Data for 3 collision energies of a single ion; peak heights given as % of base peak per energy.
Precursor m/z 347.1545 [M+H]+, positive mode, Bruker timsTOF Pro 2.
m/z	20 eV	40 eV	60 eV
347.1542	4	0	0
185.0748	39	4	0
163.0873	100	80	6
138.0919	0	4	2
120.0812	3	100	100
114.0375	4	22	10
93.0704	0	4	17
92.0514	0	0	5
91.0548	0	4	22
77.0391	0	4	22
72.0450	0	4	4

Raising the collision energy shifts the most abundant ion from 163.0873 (C9H11N2O+) to 120.0812 (C8H10N+).
- Formula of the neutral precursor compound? C17H22N4O2S
- What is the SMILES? CCc1ccnc(CNC(=O)N2CCOC(c3nc(C)cs3)C2)c1
